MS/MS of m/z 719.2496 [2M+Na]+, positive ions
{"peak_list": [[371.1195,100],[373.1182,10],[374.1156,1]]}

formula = C21H20N2OS
fragments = 371.1195 C21H20N2NaOS+
instrument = Bruker timsTOF Pro 2
collision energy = 20 eV
ccs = 271.2
